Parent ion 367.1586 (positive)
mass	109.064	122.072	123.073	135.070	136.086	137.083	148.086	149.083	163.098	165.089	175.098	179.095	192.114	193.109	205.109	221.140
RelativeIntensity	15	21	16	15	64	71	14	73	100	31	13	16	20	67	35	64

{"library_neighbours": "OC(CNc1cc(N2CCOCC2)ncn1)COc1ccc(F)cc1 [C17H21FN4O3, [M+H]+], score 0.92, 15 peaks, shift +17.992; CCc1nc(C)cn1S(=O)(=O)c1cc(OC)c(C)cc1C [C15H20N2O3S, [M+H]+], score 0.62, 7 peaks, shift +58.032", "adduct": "[M+H]+", "formula": "C17H20F2N4O3", "precursor_ion": "C17H21F2N4O3+", "fragments": "221.140 C11H17N4O+; 175.098 C9H11N4+; 148.086 C8H10N3+; 137.083 C6H9N4+; 136.086 C7H10N3+", "groups": "alcohol; benzene ring; morpholine; pyrimidine; aryl fluoride", "smiles": "OC(CNc1cc(N2CCOCC2)ncn1)COc1ccc(F)c(F)c1", "instrument": "Bruker timsTOF Pro 2", "collision_energy": "60 eV", "ccs": "191.9"}
